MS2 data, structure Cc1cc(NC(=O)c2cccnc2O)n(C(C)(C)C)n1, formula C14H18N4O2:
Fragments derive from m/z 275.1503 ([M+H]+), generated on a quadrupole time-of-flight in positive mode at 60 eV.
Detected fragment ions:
# Ion m/z,I(rel) (%),Ion
66.0343,16,C4H4N+
67.0181,8,
78.0342,8,C5H4N+
81.0450,9,C4H5N2+
93.0454,5,C5H5N2+
94.0291,100,C5H4NO+
98.0715,75,C4H8N3+
105.0443,5,C6H5N2+
106.0293,2,C6H4NO+
121.0401,3,C6H5N2O+
122.0242,77,C6H4NO2+
133.0405,9,
158.0598,4,
159.0451,2,
186.0538,15,
201.0769,3,C10H9N4O+
Ion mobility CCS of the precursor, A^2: 162.1
